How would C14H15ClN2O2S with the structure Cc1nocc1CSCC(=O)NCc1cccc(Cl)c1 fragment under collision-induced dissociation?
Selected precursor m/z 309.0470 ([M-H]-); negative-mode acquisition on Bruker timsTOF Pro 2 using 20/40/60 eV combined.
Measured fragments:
intense (> 30 %):
214.0097 [C9H9ClNOS-],234.0323
moderate (5–30 %):
101.0075 [C4H5OS-],146.0601 [C9H8NO-],180.0204,182.0381 [C9H9ClNO-],309.0464 [C14H14ClN2O2S-]
faint (≤ 5 %):
72.9753 [C2HOS-],73.0100 [C6H-],109.0158,112.0402,268.0211
Ion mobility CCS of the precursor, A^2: 181.1
